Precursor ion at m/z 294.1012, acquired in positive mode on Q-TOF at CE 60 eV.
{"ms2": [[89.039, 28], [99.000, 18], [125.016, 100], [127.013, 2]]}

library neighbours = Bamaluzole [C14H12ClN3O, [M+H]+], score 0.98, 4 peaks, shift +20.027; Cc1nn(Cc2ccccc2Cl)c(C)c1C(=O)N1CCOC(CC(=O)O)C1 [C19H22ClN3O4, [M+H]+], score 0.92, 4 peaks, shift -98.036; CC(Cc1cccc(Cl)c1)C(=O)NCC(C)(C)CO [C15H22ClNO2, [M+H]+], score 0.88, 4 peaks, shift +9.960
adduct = [M+H]+
candidate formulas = C11H17ClFN3O3 (-1.1 ppm), C7H15F4N5OS (+2.0 ppm), C14H16ClN3O2 (+2.8 ppm), C12H12F5N3 (-4.1 ppm), C7H13ClFN9O (+8.1 ppm); 38 CHNOPSFCl formulas within 10 ppm
formula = C14H16ClN3O2
fragments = 125.016 C7H6Cl+, 89.039 C7H5+
diagnostic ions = 125.016 = chlorobenzyl
rdbe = 8
smiles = O=C1NCC2CN(Cc3ccc(Cl)cc3)CCN2C1=O
